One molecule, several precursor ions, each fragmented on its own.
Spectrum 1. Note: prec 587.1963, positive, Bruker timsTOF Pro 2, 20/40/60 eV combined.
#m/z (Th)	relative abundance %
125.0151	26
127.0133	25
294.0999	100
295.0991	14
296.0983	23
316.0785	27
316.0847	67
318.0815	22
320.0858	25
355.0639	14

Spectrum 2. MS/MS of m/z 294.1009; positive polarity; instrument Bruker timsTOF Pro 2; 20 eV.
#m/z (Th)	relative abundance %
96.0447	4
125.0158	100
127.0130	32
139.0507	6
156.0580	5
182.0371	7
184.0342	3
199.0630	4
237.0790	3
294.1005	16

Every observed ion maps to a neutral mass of 293.0945 from 587.1963 as [2M+H]+; 293.0936 from 294.1009 as [M+H]+.
formula: C14H16ClN3O2
fragments: from the [2M+H]+ precursor, 294.0999 C14H17ClN3O2+; 125.0151 C7H6Cl+
smiles: Cc1cc(CNC(=O)N(C)Cc2cccc(Cl)c2)on1
